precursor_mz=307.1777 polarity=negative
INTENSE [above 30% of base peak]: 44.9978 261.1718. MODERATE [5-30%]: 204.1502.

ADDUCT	[M+HCOO]-
CANDIDATE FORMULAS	C14H22N4O (+0.5 ppm), C14H30S2 (+2.3 ppm), C11H23FN4O2 (-3.8 ppm)
FORMULA	C14H22N4O
PRECURSOR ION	C15H23N4O3-
FRAGMENTS	261.1718 C14H21N4O-; 204.1502 C12H18N3-
GROUPS	urea; pyridine; piperidine
SMILES	C1CCC(C)N(c2ncc(NC(=O)NC)cc2C)C1
INSTRUMENT	Orbitrap ID-X
COLLISION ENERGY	NCE 20%
